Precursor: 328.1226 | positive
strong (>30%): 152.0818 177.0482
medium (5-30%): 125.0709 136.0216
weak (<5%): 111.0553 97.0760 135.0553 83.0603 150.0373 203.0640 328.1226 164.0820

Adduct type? [M+H]+
Molecule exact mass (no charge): 327.1154
Which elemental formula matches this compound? C16H17N5OS
Compound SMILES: COc1nccnc1N1CCN(c2nsc3ccccc23)CC1
Instrument: Orbitrap ID-X
Which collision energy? NCE 45%
